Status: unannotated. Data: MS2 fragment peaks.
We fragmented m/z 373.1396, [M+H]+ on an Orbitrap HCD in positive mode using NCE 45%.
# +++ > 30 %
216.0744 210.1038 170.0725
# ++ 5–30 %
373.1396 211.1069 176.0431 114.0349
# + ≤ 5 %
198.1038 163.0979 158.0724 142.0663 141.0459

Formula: C15H16F4N6O
Smiles: Cc1nc(N(C)CC2CN(c3cc(C(F)(F)F)ncn3)C2)[nH]c(=O)c1F
